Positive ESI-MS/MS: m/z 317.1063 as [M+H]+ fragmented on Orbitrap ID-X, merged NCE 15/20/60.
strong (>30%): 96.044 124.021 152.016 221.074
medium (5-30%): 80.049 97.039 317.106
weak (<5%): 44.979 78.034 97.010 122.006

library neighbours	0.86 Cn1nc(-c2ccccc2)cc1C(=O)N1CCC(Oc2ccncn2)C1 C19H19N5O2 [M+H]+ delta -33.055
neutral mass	316.0994
candidate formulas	C15H16N4O2S (-1.2 ppm), C10H19F3N4S2 (-4.1 ppm), C9H22Cl2N6S (-4.3 ppm); 28 CHNOPSFCl formulas within 5 ppm
formula	C15H16N4O2S
fragments	221.074 C11H13N2OS+; 152.016 C7H6NOS+; 124.021 C6H6NS+; 97.039 C4H5N2O+; 96.044 C5H6NO+; 80.049 C5H6N+
rdbe	10
smiles	CSc1ncccc1C(=O)N1CCC(Oc2ncccn2)C1
